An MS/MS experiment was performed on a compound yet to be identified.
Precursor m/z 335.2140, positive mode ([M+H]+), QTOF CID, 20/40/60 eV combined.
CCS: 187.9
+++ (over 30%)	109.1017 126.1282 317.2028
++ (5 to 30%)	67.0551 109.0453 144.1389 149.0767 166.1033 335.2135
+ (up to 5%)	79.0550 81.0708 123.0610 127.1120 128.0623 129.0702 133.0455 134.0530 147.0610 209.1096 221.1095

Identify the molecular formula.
C19H27FN2O2
What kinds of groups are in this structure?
alcohol; urea; benzene ring; aryl fluoride
Top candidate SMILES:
O=C(NCCC1CCCCC1O)NC1CC(c2ccccc2F)C1
